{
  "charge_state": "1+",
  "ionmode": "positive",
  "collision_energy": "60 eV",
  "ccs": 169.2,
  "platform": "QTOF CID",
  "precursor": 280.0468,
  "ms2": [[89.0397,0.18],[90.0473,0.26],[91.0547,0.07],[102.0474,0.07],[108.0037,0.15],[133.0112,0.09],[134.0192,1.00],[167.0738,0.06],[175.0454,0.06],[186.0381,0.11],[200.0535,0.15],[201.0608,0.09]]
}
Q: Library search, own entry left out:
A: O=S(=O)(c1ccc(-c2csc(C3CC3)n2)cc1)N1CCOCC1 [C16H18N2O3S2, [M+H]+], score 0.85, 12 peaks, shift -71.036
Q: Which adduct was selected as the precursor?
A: [M+H]+
Q: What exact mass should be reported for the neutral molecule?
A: 279.0388
Q: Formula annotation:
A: C13H13NO2S2
Q: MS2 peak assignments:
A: 200.0535 C12H10NS+; 186.0381 C11H8NS+; 108.0037 C6H4S+
Q: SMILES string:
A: CS(=O)(=O)c1ccc(-c2csc(C3CC3)n2)cc1
